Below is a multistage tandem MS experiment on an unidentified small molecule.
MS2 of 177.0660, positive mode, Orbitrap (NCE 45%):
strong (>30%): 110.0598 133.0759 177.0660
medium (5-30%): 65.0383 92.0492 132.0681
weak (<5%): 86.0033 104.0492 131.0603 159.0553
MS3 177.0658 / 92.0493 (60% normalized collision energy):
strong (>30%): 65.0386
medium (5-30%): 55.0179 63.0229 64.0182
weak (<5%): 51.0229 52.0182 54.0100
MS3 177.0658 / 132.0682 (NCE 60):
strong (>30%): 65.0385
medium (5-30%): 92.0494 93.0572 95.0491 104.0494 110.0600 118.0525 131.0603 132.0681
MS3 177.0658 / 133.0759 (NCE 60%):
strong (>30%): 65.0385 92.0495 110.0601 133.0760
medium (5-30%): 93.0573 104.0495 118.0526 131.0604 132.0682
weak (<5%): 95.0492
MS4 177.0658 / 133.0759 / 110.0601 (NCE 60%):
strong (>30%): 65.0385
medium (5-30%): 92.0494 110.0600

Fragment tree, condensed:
C9H9N2O2+, minus CHO2 gives C8H8N2+
C9H9N2O2+, minus CO2 gives C8H9N2+
Question: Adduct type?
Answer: [M+H]+
Question: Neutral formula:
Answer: C9H8N2O2
Question: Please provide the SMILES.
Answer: Cc1ccc2ncc(C(=O)O)n2c1
